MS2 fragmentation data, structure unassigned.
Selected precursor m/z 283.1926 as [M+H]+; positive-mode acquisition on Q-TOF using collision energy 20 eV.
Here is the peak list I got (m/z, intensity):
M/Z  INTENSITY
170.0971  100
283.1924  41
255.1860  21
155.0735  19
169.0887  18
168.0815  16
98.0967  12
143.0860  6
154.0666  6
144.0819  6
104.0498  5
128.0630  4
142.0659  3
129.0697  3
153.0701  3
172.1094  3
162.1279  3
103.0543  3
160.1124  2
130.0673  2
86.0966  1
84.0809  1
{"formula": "C17H22N4", "rdbe": "9", "groups": "tertiary amine, benzene ring, pyrrolidine", "smiles": "CC1CCCN1Cc1nnn(-c2ccccc2)c1C1CC1"}
